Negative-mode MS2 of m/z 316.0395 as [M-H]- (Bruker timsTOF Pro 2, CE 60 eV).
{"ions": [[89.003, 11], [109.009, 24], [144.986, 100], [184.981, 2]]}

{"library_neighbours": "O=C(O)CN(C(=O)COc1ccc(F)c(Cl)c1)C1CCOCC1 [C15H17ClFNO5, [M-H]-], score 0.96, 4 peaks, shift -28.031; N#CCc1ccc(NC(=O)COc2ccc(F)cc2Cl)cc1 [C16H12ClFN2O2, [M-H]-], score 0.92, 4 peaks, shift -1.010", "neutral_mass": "317.0466", "candidate_formulas": "C13H13ClFNO5 (+0.5 ppm), C11H15ClF3NO2S (+1.1 ppm), C14H17ClFNS2 (-2.3 ppm), C15H7N7S (-5.0 ppm), C9H6F3N7O3 (-5.2 ppm); 72 CHNOPSFCl formulas within 10 ppm", "formula": "C13H13ClFNO5", "name": "4-[2-(2-chloro-4-fluorophenoxy)acetyl]morpholine-3-carboxylic acid", "smiles": "O=C(O)C1COCCN1C(=O)COc1ccc(F)cc1Cl"}
